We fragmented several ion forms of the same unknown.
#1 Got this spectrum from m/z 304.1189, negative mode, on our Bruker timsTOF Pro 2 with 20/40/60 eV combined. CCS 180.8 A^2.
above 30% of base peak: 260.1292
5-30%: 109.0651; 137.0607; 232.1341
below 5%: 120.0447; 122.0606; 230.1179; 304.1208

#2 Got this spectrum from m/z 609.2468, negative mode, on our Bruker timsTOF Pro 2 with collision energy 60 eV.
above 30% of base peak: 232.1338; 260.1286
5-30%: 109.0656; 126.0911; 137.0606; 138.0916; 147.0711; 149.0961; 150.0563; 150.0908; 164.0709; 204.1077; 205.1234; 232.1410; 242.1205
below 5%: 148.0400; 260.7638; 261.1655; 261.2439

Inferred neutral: 305.1262 from 304.1189 as [M-H]-; 305.1270 from 609.2468 as [2M-H]-
FORMULA: C16H19NO5
FRAGMENTS: from the [2M-H]- precursor, 260.1286 C15H18NO3-, 232.1338 C14H18NO2-, 150.0563 C8H8NO2-, 137.0606 C8H9O2-, 109.0656 C7H9O-
SMILES: O=C(O)C1c2ccoc2CCN1C(=O)C1OCC2CCCC21
